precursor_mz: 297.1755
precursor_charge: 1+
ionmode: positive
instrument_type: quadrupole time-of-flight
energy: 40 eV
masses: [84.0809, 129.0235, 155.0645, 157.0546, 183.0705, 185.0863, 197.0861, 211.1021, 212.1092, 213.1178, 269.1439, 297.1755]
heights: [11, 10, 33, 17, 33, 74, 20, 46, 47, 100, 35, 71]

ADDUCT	[M+H]+
NEUTRAL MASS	296.1671
FRAGMENTS	269.1439 C12H21N4OS+; 213.1178 C9H17N4S+; 211.1021 C9H15N4S+; 197.0861 C8H13N4S+; 185.0863 C7H13N4S+; 183.0705 C7H11N4S+; 157.0546 C5H9N4S+; 84.0809 C5H10N+
NEUTRAL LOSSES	C2H4 (ethylene) to 269.1439
DIAGNOSTIC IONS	84.0809 = tetrahydropyridinium (piperidine type)
FORMULA	C14H24N4OS
RDBE	5
GROUPS	aniline nitrogen, thioether, piperidine
SMILES	N1(c2nnc(SCC)n2CC2CCCO2)CCCCC1
